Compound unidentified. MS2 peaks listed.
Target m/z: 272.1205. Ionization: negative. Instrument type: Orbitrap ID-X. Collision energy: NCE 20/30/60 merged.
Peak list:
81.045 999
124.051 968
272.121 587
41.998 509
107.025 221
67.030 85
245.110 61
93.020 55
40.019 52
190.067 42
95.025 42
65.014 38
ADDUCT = [M-H]-
FORMULA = C15H16FN3O
SMILES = CC1(c2ccc(F)cc2)CC1NC(=O)Cc1ccn[nH]1
